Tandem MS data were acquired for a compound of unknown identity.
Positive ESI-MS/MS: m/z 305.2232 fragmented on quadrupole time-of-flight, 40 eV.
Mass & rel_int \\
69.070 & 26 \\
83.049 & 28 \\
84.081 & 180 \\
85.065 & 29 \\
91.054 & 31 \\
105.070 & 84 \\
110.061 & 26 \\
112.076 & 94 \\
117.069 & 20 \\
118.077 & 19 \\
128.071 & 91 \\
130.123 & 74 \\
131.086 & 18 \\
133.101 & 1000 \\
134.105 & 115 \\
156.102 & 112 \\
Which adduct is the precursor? [M+H]+. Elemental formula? C18H28N2O2. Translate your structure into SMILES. CCOCC1CCN(C(=O)NCc2c(C)cc(C)cc2C)C1.
